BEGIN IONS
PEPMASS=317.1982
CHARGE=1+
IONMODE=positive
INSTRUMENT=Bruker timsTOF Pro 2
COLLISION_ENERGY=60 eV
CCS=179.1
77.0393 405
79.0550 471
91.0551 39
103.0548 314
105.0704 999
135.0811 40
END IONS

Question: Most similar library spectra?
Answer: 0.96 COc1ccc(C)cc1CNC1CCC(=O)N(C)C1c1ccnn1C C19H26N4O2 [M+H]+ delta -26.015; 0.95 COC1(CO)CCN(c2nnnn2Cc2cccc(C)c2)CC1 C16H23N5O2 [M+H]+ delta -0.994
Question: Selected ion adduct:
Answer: [M+H]+
Question: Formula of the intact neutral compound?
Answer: C17H24N4O2
Question: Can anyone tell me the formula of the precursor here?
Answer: C17H25N4O2+
Question: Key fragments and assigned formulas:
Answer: 135.0811 C9H11O+, 105.0704 C8H9+, 103.0548 C8H7+, 91.0551 C7H7+, 79.0550 C6H7+, 77.0393 C6H5+
Question: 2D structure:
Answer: COc1ccc(C)cc1CN1CCN(Cc2noc(C)n2)CC1
